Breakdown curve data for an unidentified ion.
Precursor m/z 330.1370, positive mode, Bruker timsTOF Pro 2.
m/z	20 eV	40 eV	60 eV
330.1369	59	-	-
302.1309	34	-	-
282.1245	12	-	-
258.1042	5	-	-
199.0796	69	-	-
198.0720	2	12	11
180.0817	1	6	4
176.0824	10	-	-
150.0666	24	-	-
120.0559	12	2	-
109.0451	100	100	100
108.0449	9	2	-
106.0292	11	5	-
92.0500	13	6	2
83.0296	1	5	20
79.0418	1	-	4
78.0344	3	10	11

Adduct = [M+H]+
Fragments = 109.0451 C7H6F+
Formula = C16H16FN5O2
Smiles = OC(COCc1ccccc1F)Cn1nnnc1-c1ccccn1
